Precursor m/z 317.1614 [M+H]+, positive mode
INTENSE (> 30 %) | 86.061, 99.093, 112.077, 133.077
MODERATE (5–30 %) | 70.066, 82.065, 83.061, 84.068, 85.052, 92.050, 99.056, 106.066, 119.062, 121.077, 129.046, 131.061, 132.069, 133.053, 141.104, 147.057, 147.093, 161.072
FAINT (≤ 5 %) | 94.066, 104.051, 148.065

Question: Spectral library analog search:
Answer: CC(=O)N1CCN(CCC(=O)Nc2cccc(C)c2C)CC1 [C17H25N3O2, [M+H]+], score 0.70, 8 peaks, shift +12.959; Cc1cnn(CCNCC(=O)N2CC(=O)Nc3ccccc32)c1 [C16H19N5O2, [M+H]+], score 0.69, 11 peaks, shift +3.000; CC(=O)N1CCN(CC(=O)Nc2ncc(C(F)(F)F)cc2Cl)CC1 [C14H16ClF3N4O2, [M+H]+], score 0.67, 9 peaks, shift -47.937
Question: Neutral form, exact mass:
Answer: 316.1535
Question: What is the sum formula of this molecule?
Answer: C16H20N4O3
Question: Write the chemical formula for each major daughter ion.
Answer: 133.077 C8H9N2+, 99.093 C5H11N2+, 86.061 C4H8NO+
Question: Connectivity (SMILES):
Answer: CC1CC(=O)NCCN1CC(=O)N1CC(=O)Nc2ccccc21
Question: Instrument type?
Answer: Bruker timsTOF Pro 2
Question: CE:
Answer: 60 eV
Question: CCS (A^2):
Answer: 178.6
